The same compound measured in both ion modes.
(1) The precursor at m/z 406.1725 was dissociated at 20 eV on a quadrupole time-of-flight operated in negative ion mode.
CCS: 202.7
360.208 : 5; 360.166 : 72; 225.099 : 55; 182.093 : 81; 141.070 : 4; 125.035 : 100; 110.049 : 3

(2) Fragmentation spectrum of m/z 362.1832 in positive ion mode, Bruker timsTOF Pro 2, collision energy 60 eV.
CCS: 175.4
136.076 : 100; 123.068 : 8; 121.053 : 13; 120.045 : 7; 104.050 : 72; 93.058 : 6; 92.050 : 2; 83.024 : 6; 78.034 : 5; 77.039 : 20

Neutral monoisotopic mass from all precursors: 361.1743 from 406.1725 as [M+HCOO]-; 361.1759 from 362.1832 as [M+H]+.
Q: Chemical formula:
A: C17H23N5O4
Q: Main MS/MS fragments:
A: from the [M+H]+ precursor, 136.076 C8H10NO+, 123.068 C5H7N4+, 121.053 C5H5N4+, 104.050 C7H6N+, 77.039 C6H5+
Q: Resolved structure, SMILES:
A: COc1cc(CCNC(=O)N2CC(C)OC(c3nc(C)no3)C2)ccn1
